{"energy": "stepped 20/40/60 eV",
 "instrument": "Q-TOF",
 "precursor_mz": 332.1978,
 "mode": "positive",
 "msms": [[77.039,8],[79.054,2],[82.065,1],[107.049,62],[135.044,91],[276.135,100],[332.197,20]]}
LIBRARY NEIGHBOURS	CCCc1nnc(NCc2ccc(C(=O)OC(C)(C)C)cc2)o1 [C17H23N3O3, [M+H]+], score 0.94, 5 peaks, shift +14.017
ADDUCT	[M+H]+
FORMULA	C18H25N3O3
FRAGMENTS	276.135 C14H18N3O3+, 135.044 C8H7O2+, 107.049 C7H7O+, 77.039 C6H5+
NEUTRAL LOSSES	C4H8 (butene) to 276.135
RDBE	8
SMILES	CC(C)(C)OC(=O)c1ccc(CNc2nnc(C(C)(C)C)o2)cc1
